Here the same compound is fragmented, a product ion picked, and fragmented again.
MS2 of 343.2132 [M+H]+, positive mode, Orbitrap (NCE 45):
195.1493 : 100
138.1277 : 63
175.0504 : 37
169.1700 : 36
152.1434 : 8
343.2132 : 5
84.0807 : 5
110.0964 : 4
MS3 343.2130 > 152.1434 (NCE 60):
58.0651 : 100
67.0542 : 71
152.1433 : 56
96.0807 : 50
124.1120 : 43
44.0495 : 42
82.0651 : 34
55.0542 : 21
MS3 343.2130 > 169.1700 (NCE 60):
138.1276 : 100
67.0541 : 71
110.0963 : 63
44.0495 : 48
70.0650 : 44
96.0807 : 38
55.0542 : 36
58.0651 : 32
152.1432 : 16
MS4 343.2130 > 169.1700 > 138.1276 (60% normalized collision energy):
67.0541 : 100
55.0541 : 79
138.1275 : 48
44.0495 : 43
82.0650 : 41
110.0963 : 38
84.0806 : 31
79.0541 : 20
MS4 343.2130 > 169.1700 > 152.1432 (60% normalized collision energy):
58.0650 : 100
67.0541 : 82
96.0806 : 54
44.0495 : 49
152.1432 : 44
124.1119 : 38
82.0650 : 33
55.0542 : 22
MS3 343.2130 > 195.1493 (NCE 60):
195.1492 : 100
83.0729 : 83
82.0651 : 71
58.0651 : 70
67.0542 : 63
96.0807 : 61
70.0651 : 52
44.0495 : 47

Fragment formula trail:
C19H27N4O2+ -(C9H9N3O2)-> C10H18N+
C19H27N4O2+ -(C9H6N2O2)-> C10H21N2+ -(CH5N)-> C9H16N+
C19H27N4O2+ -(C9H6N2O2)-> C10H21N2+ -(H3N)-> C10H18N+
C19H27N4O2+ -(C8H8N2O)-> C11H19N2O+
Q: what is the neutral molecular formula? C19H26N4O2. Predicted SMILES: Cc1nc2c(NC(=O)N3CCCC4(CCN(C)CC4)C3)cccc2o1.
